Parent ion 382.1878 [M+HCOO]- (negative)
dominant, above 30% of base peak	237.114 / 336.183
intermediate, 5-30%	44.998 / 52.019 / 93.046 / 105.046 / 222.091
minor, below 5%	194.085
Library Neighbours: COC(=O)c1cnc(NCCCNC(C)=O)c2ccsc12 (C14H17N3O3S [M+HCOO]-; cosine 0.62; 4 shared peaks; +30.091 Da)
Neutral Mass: 337.1903
Candidate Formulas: C15H28FNO6 (-1.4 ppm), C19H23N5O (-2.0 ppm), C18H27NO5 (+2.0 ppm), C16H29F2NO2S (+2.6 ppm), C11H25ClFN9 (-2.8 ppm); 11 CHNOPSFCl formulas within 5 ppm
Formula: C19H23N5O
Fragments: 336.183 C19H22N5O-; 237.114 C14H13N4-; 222.091 C13H10N4-
Smiles: CCCCNC(=O)Cc1c(C)nc2nc(-c3ccccc3)nn2c1C
Name: N-BUTYL-2-{5,7-DIMETHYL-2-PHENYL-[1,2,4]TRIAZOLO[1,5-A]PYRIMIDIN-6-YL}ACETAMIDE
Instrument: Orbitrap ID-X, MSn scans merged into one pseudo-MS2
Collision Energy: merged NCE 15/20/40/60
